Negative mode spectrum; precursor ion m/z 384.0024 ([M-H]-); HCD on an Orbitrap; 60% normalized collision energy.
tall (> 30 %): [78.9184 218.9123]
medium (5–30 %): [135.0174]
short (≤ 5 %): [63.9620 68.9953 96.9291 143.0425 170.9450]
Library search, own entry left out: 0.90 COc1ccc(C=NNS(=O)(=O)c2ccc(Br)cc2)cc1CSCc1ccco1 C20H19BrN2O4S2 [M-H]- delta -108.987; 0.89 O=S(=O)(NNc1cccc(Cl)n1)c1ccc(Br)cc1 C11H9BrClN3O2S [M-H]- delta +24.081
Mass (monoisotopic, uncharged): 385.0096
What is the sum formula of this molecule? C14H16BrN3O3S
PRECURSOR_FORMULA: C14H15BrN3O3S-
Substructure-indicative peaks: 78.9184 = bromide
How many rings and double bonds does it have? 8
What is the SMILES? O=S(=O)(Nc1cnn(CC2CCCO2)c1)c1cccc(Br)c1
